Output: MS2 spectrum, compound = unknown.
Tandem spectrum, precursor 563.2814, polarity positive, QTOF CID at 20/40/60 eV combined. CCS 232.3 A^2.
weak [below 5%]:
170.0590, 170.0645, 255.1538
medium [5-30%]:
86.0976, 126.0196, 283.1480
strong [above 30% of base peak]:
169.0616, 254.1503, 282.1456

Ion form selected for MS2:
[2M+H]+
What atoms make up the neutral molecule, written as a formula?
C13H19N3O4
Which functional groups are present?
amide, lactam, methoxy, piperazine
Structure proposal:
COc1cc(C(=O)N2CCNC(=O)C2CC(C)C)on1
Best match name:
4-(3-methoxy-1,2-oxazole-5-carbonyl)-3-(2-methylpropyl)piperazin-2-one
